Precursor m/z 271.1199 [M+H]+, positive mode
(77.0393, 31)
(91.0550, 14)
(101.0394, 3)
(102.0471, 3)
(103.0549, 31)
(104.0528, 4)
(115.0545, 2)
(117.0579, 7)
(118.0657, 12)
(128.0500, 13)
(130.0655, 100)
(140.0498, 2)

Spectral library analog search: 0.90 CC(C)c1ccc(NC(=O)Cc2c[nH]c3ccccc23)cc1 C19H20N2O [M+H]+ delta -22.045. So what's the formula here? C14H14N4O2. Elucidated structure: CNC(=O)Cc1noc(Cc2c[nH]c3ccccc23)n1. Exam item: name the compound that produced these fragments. 2-{5-[(1H-indol-3-yl)methyl]-1,2,4-oxadiazol-3-yl}-N-methylacetamide. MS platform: Bruker timsTOF Pro 2. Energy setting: 60 eV. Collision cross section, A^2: 161.5.
